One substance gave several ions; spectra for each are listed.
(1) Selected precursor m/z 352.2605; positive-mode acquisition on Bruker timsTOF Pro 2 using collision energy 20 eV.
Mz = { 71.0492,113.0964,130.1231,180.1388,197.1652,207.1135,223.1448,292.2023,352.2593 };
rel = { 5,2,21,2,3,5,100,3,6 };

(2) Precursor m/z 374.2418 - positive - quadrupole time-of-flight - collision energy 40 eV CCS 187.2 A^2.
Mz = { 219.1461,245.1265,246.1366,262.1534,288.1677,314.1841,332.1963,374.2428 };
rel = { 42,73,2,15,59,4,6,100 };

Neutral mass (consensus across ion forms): 351.2532 from 352.2605 as [M+H]+, 351.2526 from 374.2418 as [M+Na]+
1. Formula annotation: C19H33N3O3
2. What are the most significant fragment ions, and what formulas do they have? from the [M+Na]+ precursor, 314.1841 C16H25N3NaO2+, 288.1677 C14H23N3NaO2+, 262.1534 C12H21N3NaO2+, 245.1265 C12H18N2NaO2+, 219.1461 C11H20N2NaO+
3. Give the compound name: 3-[(1RS,2SR)-2-methyl-2-(propan-2-yloxy)cyclopropyl]-1-[(1S,3R)-3-(piperidine-1-carbonyl)cyclopentyl]urea
4. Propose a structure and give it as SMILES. CC(C)OC1(C)CC1NC(=O)NC1CCC(C(=O)N2CCCCC2)C1
